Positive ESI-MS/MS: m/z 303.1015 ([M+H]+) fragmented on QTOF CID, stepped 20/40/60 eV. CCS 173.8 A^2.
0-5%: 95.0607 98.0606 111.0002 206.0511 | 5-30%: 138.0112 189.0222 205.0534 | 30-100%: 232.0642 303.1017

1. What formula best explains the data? C15H15ClN4O
2. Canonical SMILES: CN1CCC(Nc2ccnc(-c3cccc(Cl)c3)n2)C1=O
